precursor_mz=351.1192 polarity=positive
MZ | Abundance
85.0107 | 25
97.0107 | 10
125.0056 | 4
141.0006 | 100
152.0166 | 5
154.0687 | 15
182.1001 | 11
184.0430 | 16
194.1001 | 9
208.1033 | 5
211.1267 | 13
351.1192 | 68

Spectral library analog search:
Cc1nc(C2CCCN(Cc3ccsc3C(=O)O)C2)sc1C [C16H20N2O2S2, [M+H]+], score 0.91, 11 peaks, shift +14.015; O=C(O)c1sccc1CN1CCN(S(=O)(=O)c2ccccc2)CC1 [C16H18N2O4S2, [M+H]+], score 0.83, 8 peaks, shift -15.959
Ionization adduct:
[M+H]+
Formulas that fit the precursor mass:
C16H24ClFO3S (+0.1 ppm), C17H22N2O2S2 (-1.0 ppm), C9H24ClFN6OS2 (-1.8 ppm), C17H14N6O3 (-2.3 ppm), C11H19ClF4N4O2 (-3.8 ppm); 52 CHNOPSFCl formulas within 5 ppm
Formula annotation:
C17H22N2O2S2
Key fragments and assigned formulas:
211.1267 C11H19N2S+, 194.1001 C11H16NS+, 184.0430 C8H10NO2S+, 182.1001 C10H16NS+, 154.0687 C8H12NS+, 141.0006 C6H5O2S+, 97.0107 C5H5S+, 85.0107 C4H5S+
RDB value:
8
Structural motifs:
carboxylic acid; tertiary amine; piperidine; thiophene; thiazole
Structural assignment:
s1ccc(CN2CCCC(c3nc(C(C)C)cs3)C2)c1C(=O)O
Compound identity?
3-({3-[4-(propan-2-yl)-1,3-thiazol-2-yl]piperidin-1-yl}methyl)thiophene-2-carboxylic acid
MS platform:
Orbitrap ID-X
Collision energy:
stepped or merged NCE 20/45/60
